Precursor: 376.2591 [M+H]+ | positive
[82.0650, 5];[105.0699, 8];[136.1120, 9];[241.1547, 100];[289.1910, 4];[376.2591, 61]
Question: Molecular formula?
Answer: C21H33N3O3
Question: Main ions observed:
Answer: 289.1910 C17H25N2O2+, 241.1547 C12H21N2O3+, 136.1120 C9H14N+, 105.0699 C8H9+, 82.0650 C5H8N+
Question: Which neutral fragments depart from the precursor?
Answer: C4H9NO (morpholine) to 289.1910
Question: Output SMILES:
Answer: CCOC1CC(CNC(=O)N(C)Cc2cccc(C)c2)(N2CCOCC2)C1
Question: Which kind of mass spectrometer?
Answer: Orbitrap ID-X
Question: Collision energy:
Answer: NCE 20%
